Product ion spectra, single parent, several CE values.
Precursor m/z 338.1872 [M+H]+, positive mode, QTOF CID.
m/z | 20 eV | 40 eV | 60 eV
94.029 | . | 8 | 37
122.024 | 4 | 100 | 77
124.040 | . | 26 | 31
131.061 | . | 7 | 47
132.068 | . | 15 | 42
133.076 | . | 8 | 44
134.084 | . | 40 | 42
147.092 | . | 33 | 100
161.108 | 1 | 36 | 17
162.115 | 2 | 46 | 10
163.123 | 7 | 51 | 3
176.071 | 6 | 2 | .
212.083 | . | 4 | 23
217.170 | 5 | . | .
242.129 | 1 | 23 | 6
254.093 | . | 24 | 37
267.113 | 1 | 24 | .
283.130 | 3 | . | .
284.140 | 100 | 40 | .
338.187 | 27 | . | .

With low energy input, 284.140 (C16H18N3O2+) is the prominent product ion; with high energy input, 147.092 (C9H11N2+) is.
1. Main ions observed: 284.140 C16H18N3O2+, 267.113 C16H15N2O2+, 254.093 C14H12N3O2+, 242.129 C14H16N3O+, 212.083 C12H10N3O+, 163.123 C10H15N2+, 162.115 C10H14N2+, 161.108 C10H13N2+
2. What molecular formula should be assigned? C20H23N3O2
3. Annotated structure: CCN1CCN(C(=O)c2ccc(OCC3CC3)nc2)c2ccccc21
